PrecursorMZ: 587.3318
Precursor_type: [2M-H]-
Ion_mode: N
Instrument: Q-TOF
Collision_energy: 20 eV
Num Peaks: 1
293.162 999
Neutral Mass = 294.1692
Formula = C14H22N4O3
Rdbe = 6
